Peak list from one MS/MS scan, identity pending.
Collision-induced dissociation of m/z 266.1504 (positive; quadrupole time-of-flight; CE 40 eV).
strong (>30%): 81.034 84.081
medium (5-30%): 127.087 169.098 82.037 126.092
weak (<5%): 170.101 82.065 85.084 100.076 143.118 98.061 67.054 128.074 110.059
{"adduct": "[M+H]+", "neutral_mass": "265.1426", "precursor_ion": "C13H20N3O3+", "fragments": "127.087 C6H11N2O+, 84.081 C5H10N+, 81.034 C5H5O+", "formula": "C13H19N3O3", "smiles": "C1CCN(C(=O)NCc2ccco2)CC1NC(C)=O"}
